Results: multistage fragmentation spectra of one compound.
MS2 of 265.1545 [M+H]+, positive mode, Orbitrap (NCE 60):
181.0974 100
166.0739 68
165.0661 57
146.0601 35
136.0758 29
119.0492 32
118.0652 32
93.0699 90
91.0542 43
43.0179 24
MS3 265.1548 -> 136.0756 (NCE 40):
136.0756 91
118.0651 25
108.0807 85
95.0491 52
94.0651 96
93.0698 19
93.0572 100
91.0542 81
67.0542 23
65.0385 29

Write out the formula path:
C14H21N2O3+ -(C6H11NO2)-> C8H10NO+
Q: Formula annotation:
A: C14H20N2O3
Q: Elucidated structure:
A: CC(C)c1cc(C(=O)NC2(C)CCOC2)cc(=O)[nH]1
